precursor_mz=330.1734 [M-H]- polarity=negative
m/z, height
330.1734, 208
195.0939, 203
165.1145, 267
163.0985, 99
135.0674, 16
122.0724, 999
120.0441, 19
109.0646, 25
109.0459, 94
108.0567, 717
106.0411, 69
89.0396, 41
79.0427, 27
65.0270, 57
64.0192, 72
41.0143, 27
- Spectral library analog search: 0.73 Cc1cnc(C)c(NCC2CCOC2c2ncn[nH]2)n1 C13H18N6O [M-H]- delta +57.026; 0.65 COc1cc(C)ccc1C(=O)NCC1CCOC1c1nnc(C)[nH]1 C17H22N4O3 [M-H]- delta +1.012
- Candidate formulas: C17H22FN5O (-0.5 ppm), C17H30FNS2 (+0.9 ppm), C19H26ClN3 (-2.6 ppm); 13 CHNOPSFCl formulas within 5 ppm
- Best-fit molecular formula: C17H22FN5O
- What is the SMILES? Cc1nc(C2CCN(CC(=O)NCc3ccc(C)c(F)c3)C2)n[nH]1
- Instrument: Orbitrap ID-X, MSn scans merged into one pseudo-MS2
- Which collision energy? merged NCE 20/40/45/60
